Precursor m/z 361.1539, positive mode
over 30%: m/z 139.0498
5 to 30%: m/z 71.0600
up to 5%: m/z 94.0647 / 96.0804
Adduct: [M+H]+. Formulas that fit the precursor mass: C14H24N4O5S (-0.3 ppm), C19H24ClF3O (-0.4 ppm), C14H22ClFN6O2 (-2.9 ppm), C15H31ClFO2PS (+3.1 ppm), C13H28O9S (+3.4 ppm); 44 CHNOPSFCl formulas within 5 ppm. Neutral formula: C14H24N4O5S. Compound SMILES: COc1nn(C)cc1C(=O)NCC1(OC)CCN(S(C)(=O)=O)CC1. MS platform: Orbitrap ID-X. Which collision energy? NCE 60.
